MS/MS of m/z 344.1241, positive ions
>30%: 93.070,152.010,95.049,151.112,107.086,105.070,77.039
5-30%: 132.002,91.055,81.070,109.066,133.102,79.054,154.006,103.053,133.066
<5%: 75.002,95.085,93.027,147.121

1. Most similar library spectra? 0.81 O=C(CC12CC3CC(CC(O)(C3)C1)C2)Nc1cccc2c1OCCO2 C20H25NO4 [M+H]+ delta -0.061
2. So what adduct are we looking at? [M+H]+
3. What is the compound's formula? C15H19F2N3O2S
4. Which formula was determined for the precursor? C15H20F2N3O2S+
5. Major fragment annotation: 152.010 C3H4F2N3S+, 95.049 C6H7O+, 93.070 C7H9+
6. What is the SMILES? O=C(CC12CC3CC(CC(O)(C3)C1)C2)Nc1nnc(C(F)F)s1
7. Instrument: Bruker timsTOF Pro 2
8. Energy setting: 60 eV
9. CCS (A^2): 181.1
